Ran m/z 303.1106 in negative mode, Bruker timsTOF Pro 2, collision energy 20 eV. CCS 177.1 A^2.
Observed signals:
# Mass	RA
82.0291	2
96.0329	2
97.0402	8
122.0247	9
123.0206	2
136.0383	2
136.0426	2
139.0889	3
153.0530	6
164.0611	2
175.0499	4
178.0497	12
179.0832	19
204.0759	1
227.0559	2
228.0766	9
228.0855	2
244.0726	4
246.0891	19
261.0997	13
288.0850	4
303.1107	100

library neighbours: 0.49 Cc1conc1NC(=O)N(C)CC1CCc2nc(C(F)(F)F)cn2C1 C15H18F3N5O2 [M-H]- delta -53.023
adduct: [M-H]-
formula: C14H16N4O4
name: 1-methyl-3-(5-methyl-1,2-oxazol-3-yl)-1-[1-(3-nitrophenyl)ethyl]urea
smiles: Cc1cc(NC(=O)N(C)C(C)c2cccc([N+](=O)[O-])c2)no1
